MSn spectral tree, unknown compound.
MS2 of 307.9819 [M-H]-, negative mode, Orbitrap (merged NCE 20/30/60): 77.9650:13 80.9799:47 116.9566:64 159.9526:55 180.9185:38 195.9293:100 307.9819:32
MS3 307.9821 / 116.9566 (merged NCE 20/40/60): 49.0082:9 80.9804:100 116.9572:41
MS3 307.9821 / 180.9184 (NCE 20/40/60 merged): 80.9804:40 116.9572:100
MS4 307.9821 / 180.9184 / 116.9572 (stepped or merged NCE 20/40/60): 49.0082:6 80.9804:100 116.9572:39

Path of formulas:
C10H11ClNO4S2-, minus C6H9NO4S gives C4H2ClS-
C10H11ClNO4S2-, minus C6H9NO2 gives C4H2ClO2S2-, minus O2S gives C4H2ClS-
{"formula": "C10H12ClNO4S2", "smiles": "O=C(O)C1(NS(=O)(=O)c2ccc(Cl)s2)CCCC1", "name": "1-(5-chlorothiophene-2-sulfonamido)cyclopentane-1-carboxylic acid"}
